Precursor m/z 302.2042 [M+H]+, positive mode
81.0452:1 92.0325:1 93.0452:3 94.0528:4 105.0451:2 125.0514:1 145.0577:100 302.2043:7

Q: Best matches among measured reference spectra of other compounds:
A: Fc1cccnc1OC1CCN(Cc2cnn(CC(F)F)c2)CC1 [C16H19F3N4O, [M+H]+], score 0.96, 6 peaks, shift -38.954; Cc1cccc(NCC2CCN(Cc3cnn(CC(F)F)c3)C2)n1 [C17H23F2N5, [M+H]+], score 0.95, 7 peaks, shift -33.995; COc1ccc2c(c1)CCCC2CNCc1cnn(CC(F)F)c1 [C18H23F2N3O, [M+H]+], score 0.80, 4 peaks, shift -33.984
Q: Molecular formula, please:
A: C15H25F2N3O
Q: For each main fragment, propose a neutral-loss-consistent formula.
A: 145.0577 C6H7F2N2+; 94.0528 C5H6N2+; 93.0452 C5H5N2+
Q: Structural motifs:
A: tertiary amine, pyrazole
Q: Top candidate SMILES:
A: CCN(Cc1cnn(CC(F)F)c1)C1CCOC(C)(C)C1
Q: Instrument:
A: Bruker timsTOF Pro 2
Q: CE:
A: stepped 20/40/60 eV
Q: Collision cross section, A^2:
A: 171.3
